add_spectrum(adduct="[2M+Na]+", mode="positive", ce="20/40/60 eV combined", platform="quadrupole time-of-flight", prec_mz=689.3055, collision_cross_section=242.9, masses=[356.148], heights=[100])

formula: C18H23NO5
